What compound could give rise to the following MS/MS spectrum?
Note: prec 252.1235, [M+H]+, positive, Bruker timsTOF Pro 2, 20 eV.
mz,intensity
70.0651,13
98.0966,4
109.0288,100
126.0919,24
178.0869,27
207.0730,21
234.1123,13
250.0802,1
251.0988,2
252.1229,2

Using [M+H]+, the arithmetic 252.1235 - 1.0073 gives 251.1162 Da for M.
10 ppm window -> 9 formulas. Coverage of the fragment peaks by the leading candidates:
C13H17NO4 +1.9 ppm, 88%
C10H18FNO5 -2.7 ppm, 20%
C11H19F2NOS +2.7 ppm, 26%
C8H18ClN5O2 +5.3 ppm, 40%
C7H18N5O3P +6.0 ppm, 40%
Result: C13H17NO4 explains the most MS/MS signal at +1.9 ppm, RDBE 6.
Candidate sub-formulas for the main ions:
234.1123 C13H16NO3+, loss of water (H2O)
178.0869 C10H12NO2+, loss of C3H6O2 (methyl acetate or propionic acid)
126.0919 C7H12NO+, loss of C6H6O3
109.0288 C6H5O2+, loss of C7H13NO2
70.0651 C4H8N+, loss of C9H10O4
Name: 3-[N-cyclopropyl-1-(3-methylfuran-2-yl)formamido]-2-methylpropanoic acid; Formula: C13H17NO4; SMILES: Cc1ccoc1C(=O)N(CC(C)C(=O)O)C1CC1
